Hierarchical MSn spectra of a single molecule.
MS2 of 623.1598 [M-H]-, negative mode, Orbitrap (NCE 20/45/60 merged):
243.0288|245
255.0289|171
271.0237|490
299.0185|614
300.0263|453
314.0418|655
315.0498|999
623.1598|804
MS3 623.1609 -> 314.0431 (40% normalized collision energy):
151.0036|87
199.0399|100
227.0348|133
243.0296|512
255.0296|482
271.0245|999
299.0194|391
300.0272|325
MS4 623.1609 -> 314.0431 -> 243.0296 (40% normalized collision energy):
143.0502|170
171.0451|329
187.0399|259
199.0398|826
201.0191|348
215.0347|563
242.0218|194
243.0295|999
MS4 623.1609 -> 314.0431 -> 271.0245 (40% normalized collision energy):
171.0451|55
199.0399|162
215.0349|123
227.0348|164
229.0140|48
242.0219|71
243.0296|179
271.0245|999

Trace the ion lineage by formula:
C28H31O16- -(C12H21O9)-> C16H10O7- -(C2H3O)-> C14H7O6-
formula	C28H32O16
name	Narcissoside
smiles	COc1cc(-c2oc3cc(O)cc(O)c3c(=O)c2OC2OC(COC3OC(C)C(O)C(O)C3O)C(O)C(O)C2O)ccc1O
reported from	Calendula officinalis, Ginkgo biloba, Artemisia capillaris, Nitraria retusa and 43 more
